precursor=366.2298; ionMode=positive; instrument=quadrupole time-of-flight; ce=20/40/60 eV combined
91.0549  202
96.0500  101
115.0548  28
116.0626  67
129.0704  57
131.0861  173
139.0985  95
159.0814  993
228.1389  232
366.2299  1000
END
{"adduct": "[M+H]+", "neutral_mass": "365.2216", "precursor_ion": "C21H28N5O+", "fragments": "228.1389 C15H18NO+; 159.0814 C11H11O+; 91.0549 C7H7+", "diagnostic_ions": "91.0549 = benzyl/tropylium", "formula": "C21H27N5O", "rdbe": "11", "groups": "amide, tertiary amine, aniline nitrogen, benzene ring, pyrrolidine, pyrimidine", "smiles": "CN(Cc1nccc(N)n1)C1CCN(C(=O)c2ccc3c(c2)CCCC3)C1"}
